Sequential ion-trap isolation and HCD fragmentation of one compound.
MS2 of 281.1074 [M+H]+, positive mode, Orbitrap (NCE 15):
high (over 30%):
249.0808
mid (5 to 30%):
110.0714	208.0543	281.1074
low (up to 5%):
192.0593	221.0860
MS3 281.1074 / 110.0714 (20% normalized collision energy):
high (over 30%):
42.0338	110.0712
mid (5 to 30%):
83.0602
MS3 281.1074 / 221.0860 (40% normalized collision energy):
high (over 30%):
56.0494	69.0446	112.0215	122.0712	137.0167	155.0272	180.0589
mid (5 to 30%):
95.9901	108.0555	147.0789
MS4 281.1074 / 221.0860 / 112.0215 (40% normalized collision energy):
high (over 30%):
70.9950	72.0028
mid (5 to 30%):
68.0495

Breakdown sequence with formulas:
C12H17N4O2S+, minus C7H9NO2S gives C5H8N3+
C12H17N4O2S+, minus C2H4O2 gives C10H13N4S+, minus C5H7N3 gives C5H6NS+
1. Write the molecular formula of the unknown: C12H16N4O2S
2. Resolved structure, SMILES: COCc1nc(C)c(C(=O)N(C)c2cnn(C)c2)s1
